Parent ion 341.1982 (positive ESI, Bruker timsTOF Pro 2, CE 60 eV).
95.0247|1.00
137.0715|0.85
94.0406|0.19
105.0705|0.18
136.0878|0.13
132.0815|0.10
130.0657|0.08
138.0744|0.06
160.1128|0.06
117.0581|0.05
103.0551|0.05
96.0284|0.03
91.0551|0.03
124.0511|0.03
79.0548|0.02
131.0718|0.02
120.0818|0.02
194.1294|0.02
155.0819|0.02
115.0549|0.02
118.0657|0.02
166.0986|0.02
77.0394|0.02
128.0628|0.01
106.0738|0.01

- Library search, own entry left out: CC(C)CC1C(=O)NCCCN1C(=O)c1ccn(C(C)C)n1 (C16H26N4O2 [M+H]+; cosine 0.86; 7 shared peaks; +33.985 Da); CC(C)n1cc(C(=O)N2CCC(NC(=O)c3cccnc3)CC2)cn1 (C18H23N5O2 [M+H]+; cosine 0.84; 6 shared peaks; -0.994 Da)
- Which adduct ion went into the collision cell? [M+H]+
- State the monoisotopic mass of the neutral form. 340.1899
- Formula: C19H24N4O2
- Annotated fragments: 137.0715 C7H9N2O+; 136.0878 C7H10N3+; 105.0705 C8H9+; 95.0247 C4H3N2O+; 94.0406 C4H4N3+
- SMILES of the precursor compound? CC(C)n1cnc(C(=O)N2CCCNC(=O)C2Cc2ccccc2)c1
